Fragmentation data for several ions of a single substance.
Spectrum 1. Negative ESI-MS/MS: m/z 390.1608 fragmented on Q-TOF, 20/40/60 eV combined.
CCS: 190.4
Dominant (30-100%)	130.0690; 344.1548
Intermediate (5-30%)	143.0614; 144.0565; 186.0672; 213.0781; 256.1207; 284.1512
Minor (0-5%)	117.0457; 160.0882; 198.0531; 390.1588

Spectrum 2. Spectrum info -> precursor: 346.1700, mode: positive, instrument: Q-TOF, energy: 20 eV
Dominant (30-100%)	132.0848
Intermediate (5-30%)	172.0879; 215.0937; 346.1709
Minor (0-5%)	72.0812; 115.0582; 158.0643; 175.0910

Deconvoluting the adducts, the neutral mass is 345.1626 from 390.1608 as [M+HCOO]-, 345.1627 from 346.1700 as [M+H]+.
1. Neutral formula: C17H23N5OS
2. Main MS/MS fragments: from the [M+HCOO]- precursor, 344.1548 C17H22N5OS-, 284.1512 C15H18N5O-, 213.0781 C11H9N4O-, 186.0672 C10H8N3O-, 130.0690 C6H12NS-
3. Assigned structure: CC(NC(=O)N1CCSC(C)(C)C1)c1cccc(-n2cncn2)c1
4. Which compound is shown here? 2,2-dimethyl-N-{1-[3-(1H-1,2,4-triazol-1-yl)phenyl]ethyl}thiomorpholine-4-carboxamide
